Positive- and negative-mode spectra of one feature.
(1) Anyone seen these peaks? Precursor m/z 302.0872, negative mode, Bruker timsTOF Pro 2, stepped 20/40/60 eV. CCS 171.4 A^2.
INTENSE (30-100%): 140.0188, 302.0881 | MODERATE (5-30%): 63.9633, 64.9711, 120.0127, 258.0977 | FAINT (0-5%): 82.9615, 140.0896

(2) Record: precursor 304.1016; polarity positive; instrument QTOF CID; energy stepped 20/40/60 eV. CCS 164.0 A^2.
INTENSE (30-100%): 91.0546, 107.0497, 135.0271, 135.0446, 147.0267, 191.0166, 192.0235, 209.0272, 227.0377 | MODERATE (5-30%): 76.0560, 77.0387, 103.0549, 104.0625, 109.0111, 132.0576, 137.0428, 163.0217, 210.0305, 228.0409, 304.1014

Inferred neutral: 303.0945 from 302.0872 as [M-H]-, 303.0943 from 304.1016 as [M+H]+
formula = C13H18FNO4S
fragments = from the [M+H]+ precursor, 227.0377 C10H11O4S+; 209.0272 C10H9O3S+; 191.0166 C10H7O2S+; 147.0267 C9H7S+; 91.0546 C7H7+
smiles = CC(C)c1ccc(C(=O)O)cc1S(=O)(=O)N(C)CCF
